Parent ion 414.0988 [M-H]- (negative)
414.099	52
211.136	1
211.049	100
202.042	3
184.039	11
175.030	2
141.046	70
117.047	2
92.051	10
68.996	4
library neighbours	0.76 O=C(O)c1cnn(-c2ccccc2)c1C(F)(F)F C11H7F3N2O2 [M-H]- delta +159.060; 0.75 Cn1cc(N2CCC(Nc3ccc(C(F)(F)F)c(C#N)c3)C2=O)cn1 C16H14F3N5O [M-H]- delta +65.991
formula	C20H13F4N5O
fragments	211.049 C10H6F3N2-; 141.046 C9H5N2-; 92.051 C6H6N-
smiles	n1cc(C(=O)Nc2ccc(-n3cccn3)c(F)c2)c(C(F)(F)F)n1-c1ccccc1
name	N-[3-fluoro-4-(1H-pyrazol-1-yl)phenyl]-1-phenyl-5-(trifluoromethyl)-1H-pyrazole-4-carboxamide
instrument	Bruker timsTOF Pro 2
collision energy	20/40/60 eV combined
ccs	197.0
